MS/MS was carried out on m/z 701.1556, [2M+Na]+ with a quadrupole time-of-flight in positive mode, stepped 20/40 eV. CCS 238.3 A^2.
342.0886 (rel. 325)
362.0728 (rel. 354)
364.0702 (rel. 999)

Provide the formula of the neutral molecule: C16H22BrNO2. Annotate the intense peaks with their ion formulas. 362.0728 C16H22BrNNaO2+.
